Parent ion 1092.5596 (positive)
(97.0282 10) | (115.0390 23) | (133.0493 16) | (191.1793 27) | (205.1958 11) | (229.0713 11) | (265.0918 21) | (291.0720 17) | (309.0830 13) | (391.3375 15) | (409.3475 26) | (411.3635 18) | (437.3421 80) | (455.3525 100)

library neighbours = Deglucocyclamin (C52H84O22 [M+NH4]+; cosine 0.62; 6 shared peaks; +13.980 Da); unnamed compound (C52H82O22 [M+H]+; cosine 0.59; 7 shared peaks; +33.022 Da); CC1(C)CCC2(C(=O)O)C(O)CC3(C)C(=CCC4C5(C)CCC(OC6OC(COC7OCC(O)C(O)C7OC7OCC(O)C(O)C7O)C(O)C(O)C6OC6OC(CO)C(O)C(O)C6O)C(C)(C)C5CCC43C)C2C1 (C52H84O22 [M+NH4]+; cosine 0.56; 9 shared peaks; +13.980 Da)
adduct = [M+NH4]+
formula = C52H82O23
class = Terpene glycosides
smiles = CC1(C)CCC2(C(=O)OC3OC(CO)C(O)C(O)C3O)C(O)CC3(C)C(=CCC4C5(C)CCC(OC6OC(C(=O)O)C(OC7OCC(O)C(O)C7O)C(OC7OCC(O)(CO)C7O)C6O)C(C)(C)C5CCC43C)C2C1
instrument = Orbitrap ID-X
collision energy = NCE 20
